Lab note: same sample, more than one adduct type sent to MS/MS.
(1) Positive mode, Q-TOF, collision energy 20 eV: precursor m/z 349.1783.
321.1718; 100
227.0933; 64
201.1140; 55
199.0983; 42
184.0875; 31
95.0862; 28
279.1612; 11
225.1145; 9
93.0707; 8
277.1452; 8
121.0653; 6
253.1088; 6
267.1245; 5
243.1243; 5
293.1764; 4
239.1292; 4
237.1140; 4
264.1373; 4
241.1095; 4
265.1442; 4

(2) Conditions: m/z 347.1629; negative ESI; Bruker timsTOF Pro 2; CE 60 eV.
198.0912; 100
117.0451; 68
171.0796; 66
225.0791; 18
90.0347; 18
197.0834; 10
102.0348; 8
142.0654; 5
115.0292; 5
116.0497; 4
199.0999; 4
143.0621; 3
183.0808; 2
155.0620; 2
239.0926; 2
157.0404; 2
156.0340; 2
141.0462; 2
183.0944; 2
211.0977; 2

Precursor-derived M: 348.1710 from 349.1783 as [M+H]+; 348.1702 from 347.1629 as [M-H]-.
1. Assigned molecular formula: C19H20N6O
2. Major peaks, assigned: from the [M-H]- precursor, 225.0791 C12H9N4O-, 197.0834 C11H9N4-, 116.0497 C8H6N-, 102.0348 C7H4N-, 90.0347 C6H4N-
3. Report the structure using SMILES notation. C#CCCC1(CCC(=O)Nc2cccc(-c3nc(C4CC4)n[nH]3)c2)N=N1
